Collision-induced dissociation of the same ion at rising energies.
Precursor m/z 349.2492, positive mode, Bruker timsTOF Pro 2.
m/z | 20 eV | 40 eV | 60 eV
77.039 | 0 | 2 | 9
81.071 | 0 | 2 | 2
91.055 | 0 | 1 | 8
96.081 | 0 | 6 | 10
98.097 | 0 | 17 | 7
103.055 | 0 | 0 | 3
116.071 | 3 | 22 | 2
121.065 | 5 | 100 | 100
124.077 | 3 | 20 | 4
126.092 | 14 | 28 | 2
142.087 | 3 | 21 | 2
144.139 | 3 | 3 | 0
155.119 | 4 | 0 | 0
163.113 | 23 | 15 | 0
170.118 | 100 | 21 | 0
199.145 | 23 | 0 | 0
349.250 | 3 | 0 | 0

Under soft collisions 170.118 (C9H16NO2+) leads; under hard collisions 121.065 (C8H9O+) leads.
1. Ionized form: [M+H]+
2. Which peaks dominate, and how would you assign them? 199.145 C10H19N2O2+; 170.118 C9H16NO2+; 163.113 C11H15O+; 142.087 C7H12NO2+; 126.092 C7H12NO+; 124.077 C7H10NO+; 121.065 C8H9O+; 98.097 C6H12N+
3. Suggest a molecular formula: C20H32N2O3
4. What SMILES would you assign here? CCCOc1ccc(CNC(=O)N2CCCC(COCC)C2)c(C)c1
5. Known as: 3-(ethoxymethyl)-N-[(2-methyl-4-propoxyphenyl)methyl]piperidine-1-carboxamide
